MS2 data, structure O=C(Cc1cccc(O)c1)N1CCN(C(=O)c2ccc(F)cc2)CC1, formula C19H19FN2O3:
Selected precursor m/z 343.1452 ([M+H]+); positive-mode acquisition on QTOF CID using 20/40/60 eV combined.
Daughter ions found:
```text
Mz:75.0233, y:0.02
Mz:77.0390, y:0.04
Mz:95.0294, y:0.23
Mz:107.0497, y:0.29
Mz:123.0245, y:1.00
Mz:209.1092, y:0.47
Mz:257.0617, y:0.03
Mz:343.1459, y:0.24
```
CCS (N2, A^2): 183.3
